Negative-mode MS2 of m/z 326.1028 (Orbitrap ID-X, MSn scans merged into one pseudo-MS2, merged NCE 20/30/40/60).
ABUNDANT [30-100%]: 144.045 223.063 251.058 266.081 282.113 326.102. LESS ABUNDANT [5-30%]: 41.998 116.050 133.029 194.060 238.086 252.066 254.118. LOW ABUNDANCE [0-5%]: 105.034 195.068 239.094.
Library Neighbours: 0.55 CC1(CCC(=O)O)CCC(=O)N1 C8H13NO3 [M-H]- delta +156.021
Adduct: [M-H]-
Formula: C18H17NO5
Class: Cinnamic acid amides
Name: tranilast
Smiles: COc1ccc(C=CC(=O)Nc2ccccc2C(=O)O)cc1OC
